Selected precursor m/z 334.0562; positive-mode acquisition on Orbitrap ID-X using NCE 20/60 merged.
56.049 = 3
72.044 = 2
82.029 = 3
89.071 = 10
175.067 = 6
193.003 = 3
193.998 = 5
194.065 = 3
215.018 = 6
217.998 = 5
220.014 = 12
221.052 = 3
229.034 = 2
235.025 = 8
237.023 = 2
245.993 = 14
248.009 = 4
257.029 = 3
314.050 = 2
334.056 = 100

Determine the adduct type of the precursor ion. [M+H]+. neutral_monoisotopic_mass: 333.0492. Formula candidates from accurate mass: C13H11ClF3N3O2 (-0.8 ppm), C15H11NO8 (+1.4 ppm), C9H17Cl2N3O6 (-1.6 ppm), C12H12FNO9 (-2.1 ppm), C8H8F5N5O4 (-2.2 ppm); 41 CHNOPSFCl formulas within 5 ppm. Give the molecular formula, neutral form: C13H11ClF3N3O2. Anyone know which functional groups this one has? aniline nitrogen; benzene ring; pyrimidine; trifluoromethyl; aryl chloride. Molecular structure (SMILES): Cn1c(Nc2ccc(Cl)c(C(F)(F)F)c2)cc(=O)n(C)c1=O.
